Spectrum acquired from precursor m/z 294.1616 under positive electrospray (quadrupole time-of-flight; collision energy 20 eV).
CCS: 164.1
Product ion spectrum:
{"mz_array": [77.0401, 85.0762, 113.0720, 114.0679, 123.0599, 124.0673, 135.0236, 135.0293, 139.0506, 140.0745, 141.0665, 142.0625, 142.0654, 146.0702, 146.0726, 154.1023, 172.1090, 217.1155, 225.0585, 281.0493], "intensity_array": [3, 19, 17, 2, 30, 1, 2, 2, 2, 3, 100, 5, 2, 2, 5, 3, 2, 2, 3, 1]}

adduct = [M+H]+
formula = C15H20FN3O2
smiles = CC(c1ccccc1F)N(C)C(=O)CN1CCNCC1=O
